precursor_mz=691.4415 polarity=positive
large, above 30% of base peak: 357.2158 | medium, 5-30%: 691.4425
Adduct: [2M+Na]+
Formula: C19H30N2O3
Instrument: Bruker timsTOF Pro 2
Collision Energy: 20 eV
Ccs: 265.1
